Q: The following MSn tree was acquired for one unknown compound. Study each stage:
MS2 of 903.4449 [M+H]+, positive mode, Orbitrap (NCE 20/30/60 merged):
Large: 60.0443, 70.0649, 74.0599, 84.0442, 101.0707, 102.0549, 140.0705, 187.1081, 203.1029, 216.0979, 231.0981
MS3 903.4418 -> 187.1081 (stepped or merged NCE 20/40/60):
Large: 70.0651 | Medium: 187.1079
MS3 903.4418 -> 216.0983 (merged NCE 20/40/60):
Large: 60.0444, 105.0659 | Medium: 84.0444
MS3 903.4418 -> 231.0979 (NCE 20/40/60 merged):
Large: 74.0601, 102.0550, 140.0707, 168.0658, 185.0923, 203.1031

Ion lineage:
C37H63N10O16+ -(C29H48N8O13)-> C8H15N2O3+
C37H63N10O16+ -(C29H49N7O12)-> C8H14N3O4+
C37H63N10O16+ -(C28H48N8O11)-> C9H15N2O5+
FORMULA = C37H62N10O16
SMILES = CC(NC(=O)C1CCCN1C(=O)C(C)NC(=O)C(NC(=O)C(CCC(N)=O)NC(=O)C(CO)NC(=O)C(NC(=O)C(CCC(=O)O)NC(=O)C(N)C(C)O)C(C)O)C(C)C)C(=O)O
NAME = Rhodopsin Epitope Tag
